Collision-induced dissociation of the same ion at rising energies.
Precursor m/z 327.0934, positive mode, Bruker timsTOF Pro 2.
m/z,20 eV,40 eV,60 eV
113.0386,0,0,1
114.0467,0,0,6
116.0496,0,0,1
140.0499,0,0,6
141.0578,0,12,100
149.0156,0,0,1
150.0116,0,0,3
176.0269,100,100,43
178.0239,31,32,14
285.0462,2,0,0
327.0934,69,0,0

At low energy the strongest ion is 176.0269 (C10H7ClN+), but at high energy 141.0578 (C10H7N+) outgrows it.
Question: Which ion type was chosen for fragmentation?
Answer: [M+H]+
Question: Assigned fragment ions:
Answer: 176.0269 C10H7ClN+, 141.0578 C10H7N+
Question: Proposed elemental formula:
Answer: C15H19ClN2O2S
Question: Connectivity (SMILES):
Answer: CC(C)S(=O)(=O)CCNCc1ccc(Cl)c2cccnc12
